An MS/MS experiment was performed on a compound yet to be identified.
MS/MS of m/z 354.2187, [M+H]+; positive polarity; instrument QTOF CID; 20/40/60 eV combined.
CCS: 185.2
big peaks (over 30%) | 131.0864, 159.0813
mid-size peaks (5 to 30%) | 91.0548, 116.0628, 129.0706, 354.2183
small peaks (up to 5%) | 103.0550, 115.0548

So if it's [M+H]+, the molecule itself is 354.2187 - 1.0073 = 353.2114 Da.
Mass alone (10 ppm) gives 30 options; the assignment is C21H27N3O2, error +3.1 ppm, RDBE 10.
Fragment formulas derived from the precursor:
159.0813 C11H11O+, loss of C10H17N3O
131.0864 C10H11+, loss of C11H17N3O2
129.0706 C10H9+, loss of C11H19N3O2
116.0628 C9H8+, loss of C12H20N3O2
91.0548 C7H7+, loss of C14H21N3O2; benzyl/tropylium
Confirmed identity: 3-[5-(propan-2-yl)-1,2,4-oxadiazol-3-yl]-1-(5,6,7,8-tetrahydronaphthalene-1-carbonyl)piperidine, C21H27N3O2, CC(C)c1nc(C2CCCN(C(=O)c3cccc4c3CCCC4)C2)no1
